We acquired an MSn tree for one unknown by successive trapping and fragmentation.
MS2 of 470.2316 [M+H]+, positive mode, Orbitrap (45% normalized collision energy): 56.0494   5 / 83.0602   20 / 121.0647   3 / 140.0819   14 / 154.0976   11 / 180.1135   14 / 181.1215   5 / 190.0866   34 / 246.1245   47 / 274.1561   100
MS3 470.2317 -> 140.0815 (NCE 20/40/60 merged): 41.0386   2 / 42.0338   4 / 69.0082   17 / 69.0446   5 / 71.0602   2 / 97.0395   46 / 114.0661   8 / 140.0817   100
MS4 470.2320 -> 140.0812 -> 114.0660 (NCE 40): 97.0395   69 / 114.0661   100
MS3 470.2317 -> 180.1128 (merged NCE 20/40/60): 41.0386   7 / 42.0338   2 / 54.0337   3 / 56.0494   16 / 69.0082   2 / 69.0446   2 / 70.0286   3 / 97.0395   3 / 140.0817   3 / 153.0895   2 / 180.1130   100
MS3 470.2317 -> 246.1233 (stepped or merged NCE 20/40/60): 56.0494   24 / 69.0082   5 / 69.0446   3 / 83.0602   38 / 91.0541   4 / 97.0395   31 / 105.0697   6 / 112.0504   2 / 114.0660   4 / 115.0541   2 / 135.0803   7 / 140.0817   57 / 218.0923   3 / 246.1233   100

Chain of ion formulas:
C25H33ClN5O2+ -(C19H23ClN2O)-> C6H10N3O+ -(C2H2)-> C4H8N3O+
C25H33ClN5O2+ -(C16H19ClN2O)-> C9H14N3O+
C25H33ClN5O2+ -(C12H17ClN2)-> C13H16N3O2+
What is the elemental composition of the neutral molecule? C25H32ClN5O2. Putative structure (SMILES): CCc1nn(CCCN2CCN(c3cccc(Cl)c3)CC2)c(=O)n1CCOc1ccccc1. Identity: nefazodone.
